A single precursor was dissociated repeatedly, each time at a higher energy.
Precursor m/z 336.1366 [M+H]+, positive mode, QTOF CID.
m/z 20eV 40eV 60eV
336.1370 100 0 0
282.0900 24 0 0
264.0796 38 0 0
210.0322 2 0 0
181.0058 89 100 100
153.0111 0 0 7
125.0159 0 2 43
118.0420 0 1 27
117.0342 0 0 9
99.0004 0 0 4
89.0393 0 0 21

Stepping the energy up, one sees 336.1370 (C18H23ClNO3+) lose its lead to 181.0058 (C9H6ClO2+).
Question: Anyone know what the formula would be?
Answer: C18H22ClNO3
Question: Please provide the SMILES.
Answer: O=C(c1cc(Cl)cc2c1OCC2)N1CCC(OC2CCC2)CC1
